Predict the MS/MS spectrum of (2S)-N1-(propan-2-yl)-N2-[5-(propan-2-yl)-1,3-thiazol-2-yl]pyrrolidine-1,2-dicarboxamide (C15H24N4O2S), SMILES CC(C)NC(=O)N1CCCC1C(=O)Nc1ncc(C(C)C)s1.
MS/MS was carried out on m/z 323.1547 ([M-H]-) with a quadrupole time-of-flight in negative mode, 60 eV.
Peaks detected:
138.067 999
97.994 177
110.037 64
195.048 34
195.045 31
125.017 28
Ion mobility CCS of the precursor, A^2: 182.8
